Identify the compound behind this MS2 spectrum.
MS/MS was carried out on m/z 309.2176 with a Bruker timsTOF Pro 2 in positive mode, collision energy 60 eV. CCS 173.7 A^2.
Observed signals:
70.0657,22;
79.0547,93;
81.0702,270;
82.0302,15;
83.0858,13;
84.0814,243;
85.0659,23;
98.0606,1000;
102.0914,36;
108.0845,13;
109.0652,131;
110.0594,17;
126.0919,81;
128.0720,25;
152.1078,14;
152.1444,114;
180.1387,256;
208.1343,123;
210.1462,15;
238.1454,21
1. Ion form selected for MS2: [M+H]+
2. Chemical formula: C17H28N2O3
3. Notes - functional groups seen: amide; alcohol; piperidine; pyrrolidine
4. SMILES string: O=C(C1CCCCC1C(=O)N1CCCC(O)C1)N1CCCC1
